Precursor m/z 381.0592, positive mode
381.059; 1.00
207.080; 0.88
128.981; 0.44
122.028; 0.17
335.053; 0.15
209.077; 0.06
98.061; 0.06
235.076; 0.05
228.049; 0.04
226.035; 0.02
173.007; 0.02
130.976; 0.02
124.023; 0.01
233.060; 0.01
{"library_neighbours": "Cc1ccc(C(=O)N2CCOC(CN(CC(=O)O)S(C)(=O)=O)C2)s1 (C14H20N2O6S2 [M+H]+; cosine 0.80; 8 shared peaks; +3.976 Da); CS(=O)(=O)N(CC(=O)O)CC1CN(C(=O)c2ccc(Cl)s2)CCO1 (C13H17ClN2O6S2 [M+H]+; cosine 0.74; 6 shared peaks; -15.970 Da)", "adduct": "[M+H]+", "formula": "C13H17FN2O6S2", "smiles": "CS(=O)(=O)N(CC(=O)O)CC1CN(C(=O)c2ccc(F)s2)CCO1", "name": "2-(N-{[4-(5-fluorothiophene-2-carbonyl)morpholin-2-yl]methyl}methanesulfonamido)acetic acid", "instrument": "Bruker timsTOF Pro 2", "collision_energy": "20 eV", "ccs": "175.9"}
